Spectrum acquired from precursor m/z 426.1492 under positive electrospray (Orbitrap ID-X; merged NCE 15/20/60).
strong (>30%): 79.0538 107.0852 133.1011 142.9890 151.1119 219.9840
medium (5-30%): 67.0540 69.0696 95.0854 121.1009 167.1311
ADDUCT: [M+H]+
NEUTRAL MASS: 425.1428
PRECURSOR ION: C21H29ClNO4S+
FRAGMENTS: 167.1311 C10H17NO+; 151.1119 C10H15O+; 133.1011 C10H13+; 121.1009 C9H13+; 107.0852 C8H11+; 95.0854 C7H11+; 79.0538 C6H7+; 67.0540 C5H7+
FORMULA: C21H28ClNO4S
RDBE: 8
GROUPS: sulfonamide; benzene ring; aryl chloride
SMILES: O=S(=O)(c1cc(Cl)ccc1OCC1CCC1)N1CC2(CCOCC2)C1C1CC1
